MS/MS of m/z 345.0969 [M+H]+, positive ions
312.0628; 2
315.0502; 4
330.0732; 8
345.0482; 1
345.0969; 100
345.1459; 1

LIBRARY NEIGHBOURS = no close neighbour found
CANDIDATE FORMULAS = C18H16O7 (+0.1 ppm), C9H18FN4O7P (-0.3 ppm), C13H25ClO4S2 (+3.9 ppm); 49 CHNOPSFCl formulas within 5 ppm
FORMULA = C18H16O7
FRAGMENTS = 330.0732 C17H14O7+, 315.0502 C16H11O7+
NEUTRAL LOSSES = CH3 (a methyl radical) to 330.0732
NP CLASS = Shikimates and Phenylpropanoids / Flavonoids
SMILES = COc1ccc(-c2cc(=O)c3c(O)c(OC)c(O)c(OC)c3o2)cc1
NAME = Nevadensin
REPORTED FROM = Mentha x piperita, Limnophila geoffrayi, among others
INSTRUMENT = Orbitrap ID-X
COLLISION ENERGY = 20% (normalized)
